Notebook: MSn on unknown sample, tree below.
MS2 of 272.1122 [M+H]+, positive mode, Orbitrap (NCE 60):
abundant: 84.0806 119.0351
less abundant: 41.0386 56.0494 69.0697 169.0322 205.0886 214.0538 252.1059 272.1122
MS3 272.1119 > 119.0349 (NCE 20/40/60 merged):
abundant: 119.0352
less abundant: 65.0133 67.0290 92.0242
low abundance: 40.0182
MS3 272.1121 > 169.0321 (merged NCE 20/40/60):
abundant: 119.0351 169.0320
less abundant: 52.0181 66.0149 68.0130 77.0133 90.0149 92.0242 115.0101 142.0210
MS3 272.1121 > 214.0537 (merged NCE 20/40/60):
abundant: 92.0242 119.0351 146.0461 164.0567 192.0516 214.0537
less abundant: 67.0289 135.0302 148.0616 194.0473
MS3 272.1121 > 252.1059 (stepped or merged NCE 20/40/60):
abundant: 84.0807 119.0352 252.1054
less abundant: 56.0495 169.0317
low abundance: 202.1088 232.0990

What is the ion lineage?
C11H13F3N5+ -(C6H10F3N)-> C5H3N4+
C11H13F3N5+ -(C5H10FN)-> C6H3F2N4+
C11H13F3N5+ -(CH8F2)-> C10H5FN5+
C11H13F3N5+ -(FH)-> C11H12F2N5+
Which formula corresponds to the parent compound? C11H12F3N5. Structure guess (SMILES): FC(F)(F)c1nc(N2CCCCC2)c2[nH]cnc2n1.
